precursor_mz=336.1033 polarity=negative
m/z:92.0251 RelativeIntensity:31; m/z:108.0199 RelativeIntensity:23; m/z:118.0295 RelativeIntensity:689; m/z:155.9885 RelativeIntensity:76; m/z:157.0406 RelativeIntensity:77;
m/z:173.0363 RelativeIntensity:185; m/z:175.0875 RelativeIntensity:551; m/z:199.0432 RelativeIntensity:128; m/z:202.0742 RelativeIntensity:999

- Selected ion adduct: [M-H]-
- Theoretical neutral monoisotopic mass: 337.1096
- what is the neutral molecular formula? C15H19N3O4S
- Main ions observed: 199.0432 C9H11O3S-; 155.9885 C4H2N3O2S-; 92.0251 C4H2N3-
- Determine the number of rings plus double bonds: 8
- Report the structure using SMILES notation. CCn1cncc(NS(=O)(=O)c2ccc(OC(C)C)cc2)c1=O
- Which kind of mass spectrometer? Bruker timsTOF Pro 2
- Energy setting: 40 eV
- Collision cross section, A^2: 198.6
